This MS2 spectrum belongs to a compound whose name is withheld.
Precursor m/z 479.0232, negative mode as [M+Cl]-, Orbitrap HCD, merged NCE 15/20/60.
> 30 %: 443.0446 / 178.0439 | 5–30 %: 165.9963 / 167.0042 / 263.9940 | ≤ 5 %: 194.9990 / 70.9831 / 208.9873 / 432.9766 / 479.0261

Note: [M+Cl]- assumed; M = 479.0232 - 34.9694 = 444.0538 Da.
Elemental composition C17H15F3N4O3S2 (+0.1 ppm, RDBE 11), picked from 197 formulas within 5 ppm.
Candidate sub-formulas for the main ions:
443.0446 C17H14F3N4O3S2-, loss of hydrogen chloride (ClH)
165.9963 C7H4NO2S-, loss of C10H11ClF3N3OS
These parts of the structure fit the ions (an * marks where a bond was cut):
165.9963 *NCc1ccc(S(*)(=O)=O)cc1
This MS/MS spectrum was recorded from Cc1nnc2sc(C(=O)NCc3ccc(S(=O)(=O)C(F)(F)F)cc3)c(N)c2c1C, which has the formula C17H15F3N4O3S2.
